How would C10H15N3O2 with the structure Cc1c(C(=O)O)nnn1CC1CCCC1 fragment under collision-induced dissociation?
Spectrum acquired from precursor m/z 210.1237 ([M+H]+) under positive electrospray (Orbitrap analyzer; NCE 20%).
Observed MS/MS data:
S, >30%:
83.0852, 128.0452, 210.1238
M, 5-30%:
55.0540, 110.0346, 124.1118, 136.1119
W, <5%:
67.0539
